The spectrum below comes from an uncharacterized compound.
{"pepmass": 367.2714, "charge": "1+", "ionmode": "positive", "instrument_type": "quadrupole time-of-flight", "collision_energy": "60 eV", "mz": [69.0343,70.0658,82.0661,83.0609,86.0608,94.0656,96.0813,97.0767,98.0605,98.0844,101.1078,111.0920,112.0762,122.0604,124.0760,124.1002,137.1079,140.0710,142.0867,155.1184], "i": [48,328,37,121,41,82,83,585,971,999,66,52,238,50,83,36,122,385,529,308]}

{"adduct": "[M+H]+", "fragments": "142.0867 C7H12NO2+, 140.0710 C7H10NO2+, 98.0844 C5H10N2+, 98.0605 C5H8NO+, 97.0767 C5H9N2+", "diagnostic_ions": "70.0658 = pyrrolinium (proline/pyrrolidine immonium)", "formula": "C19H34N4O3", "rdbe": "5", "smiles": "C1CCCN(C(=O)CN2CCN(CC(O)CN3CCCC3=O)CC2)CC1"}
